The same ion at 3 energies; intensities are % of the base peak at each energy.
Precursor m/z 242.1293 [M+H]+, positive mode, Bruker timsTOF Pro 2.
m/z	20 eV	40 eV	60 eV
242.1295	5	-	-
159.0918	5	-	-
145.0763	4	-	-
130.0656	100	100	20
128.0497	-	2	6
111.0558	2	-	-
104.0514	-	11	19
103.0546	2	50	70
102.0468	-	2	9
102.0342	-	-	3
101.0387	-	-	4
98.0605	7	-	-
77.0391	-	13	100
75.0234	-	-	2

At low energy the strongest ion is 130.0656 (C9H8N+), but at high energy 77.0391 (C6H5+) outgrows it.
What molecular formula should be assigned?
C14H15N3O
Name:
2-methyl-4-({[(5-methyl-1,2-oxazol-3-yl)methyl]amino}methyl)benzonitrile
Compound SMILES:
Cc1cc(CNCc2ccc(C#N)c(C)c2)no1
